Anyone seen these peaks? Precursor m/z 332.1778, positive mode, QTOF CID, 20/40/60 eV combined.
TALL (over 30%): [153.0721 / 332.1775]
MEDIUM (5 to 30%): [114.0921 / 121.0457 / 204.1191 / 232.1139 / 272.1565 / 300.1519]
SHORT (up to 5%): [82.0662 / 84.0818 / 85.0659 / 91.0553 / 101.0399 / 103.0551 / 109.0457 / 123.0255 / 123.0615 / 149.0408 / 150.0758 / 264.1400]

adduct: [M+H]+
formula: C18H22FN3O2
fragments: 300.1519 C17H19FN3O+; 272.1565 C16H19FN3+; 232.1139 C14H15FNO+; 204.1191 C13H15FN+; 153.0721 C9H10FO+; 123.0615 C8H8F+; 121.0457 C8H6F+; 114.0921 C6H12NO+
diagnostic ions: 109.0457 = fluorobenzyl
smiles: CC(OC)(C(=O)N1CCC(n2ccnc2)CC1)c1ccccc1F
name: 2-(2-fluorophenyl)-1-[4-(1H-imidazol-1-yl)piperidin-1-yl]-2-methoxypropan-1-one
